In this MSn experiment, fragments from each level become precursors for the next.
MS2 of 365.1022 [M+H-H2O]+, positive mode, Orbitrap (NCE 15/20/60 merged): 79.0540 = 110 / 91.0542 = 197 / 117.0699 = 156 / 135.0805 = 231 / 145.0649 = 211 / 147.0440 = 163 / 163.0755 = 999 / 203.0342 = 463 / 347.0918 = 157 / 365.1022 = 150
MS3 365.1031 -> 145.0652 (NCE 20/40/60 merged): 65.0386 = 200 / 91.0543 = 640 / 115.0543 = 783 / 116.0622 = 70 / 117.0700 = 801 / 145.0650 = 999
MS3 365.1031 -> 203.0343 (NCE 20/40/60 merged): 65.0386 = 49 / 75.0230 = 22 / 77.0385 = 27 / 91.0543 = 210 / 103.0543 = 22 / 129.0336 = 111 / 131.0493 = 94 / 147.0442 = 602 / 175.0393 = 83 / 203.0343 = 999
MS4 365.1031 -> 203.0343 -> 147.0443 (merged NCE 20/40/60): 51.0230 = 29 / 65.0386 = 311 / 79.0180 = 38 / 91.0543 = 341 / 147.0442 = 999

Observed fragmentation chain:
C21H17O6+ -(C11H8O5)-> C10H9O+
C21H17O6+ -(C10H10O2)-> C11H7O4+ -(C2O2)-> C9H7O2+
Anyone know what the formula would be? C21H18O7. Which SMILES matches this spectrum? C(C1C=C(C)C(=O)O1)C1(C)OC1COc1c2occc2cc2ccc(=O)oc12. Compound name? 2',3'-Epoxyindicolactone.
